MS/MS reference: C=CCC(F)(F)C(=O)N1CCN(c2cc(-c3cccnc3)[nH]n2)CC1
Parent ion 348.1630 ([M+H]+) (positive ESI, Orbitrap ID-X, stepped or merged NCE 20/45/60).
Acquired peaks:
strong (>30%): 348.1620
medium (5-30%): 328.1567 227.1169 187.0977 176.1306 175.1230 173.0821 147.0914 117.0569 91.0351 70.0648
weak (<5%): 305.1217 256.1197 214.1090 162.0723 118.0648 84.0805 71.0288
